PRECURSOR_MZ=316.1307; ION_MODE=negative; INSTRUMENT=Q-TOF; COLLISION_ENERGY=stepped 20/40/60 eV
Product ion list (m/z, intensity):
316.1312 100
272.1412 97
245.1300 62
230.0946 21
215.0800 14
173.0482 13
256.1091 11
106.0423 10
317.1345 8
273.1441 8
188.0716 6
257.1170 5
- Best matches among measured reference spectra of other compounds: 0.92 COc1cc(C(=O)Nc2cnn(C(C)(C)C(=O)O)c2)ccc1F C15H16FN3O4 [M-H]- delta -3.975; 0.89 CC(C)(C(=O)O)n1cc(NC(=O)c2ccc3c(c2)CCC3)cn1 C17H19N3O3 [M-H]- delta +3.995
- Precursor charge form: [M-H]-
- Best-fit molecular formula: C16H19N3O4
- Elemental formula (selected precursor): C16H18N3O4-
- Proper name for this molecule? 2-[4-(3-methoxy-4-methylbenzamido)-1H-pyrazol-1-yl]-2-methylpropanoic acid
- Structure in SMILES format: COc1cc(C(=O)Nc2cnn(C(C)(C)C(=O)O)c2)ccc1C
